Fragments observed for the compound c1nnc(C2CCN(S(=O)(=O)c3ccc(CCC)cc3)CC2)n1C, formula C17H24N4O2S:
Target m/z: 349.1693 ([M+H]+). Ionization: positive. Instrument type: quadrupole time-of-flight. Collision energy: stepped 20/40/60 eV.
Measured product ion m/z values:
82.066|109; 84.056|70; 91.055|100; 97.064|41; 110.072|480; 119.086|54; 124.087|52; 165.114|28; 229.076|25; 349.170|999
CCS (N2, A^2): 186.2
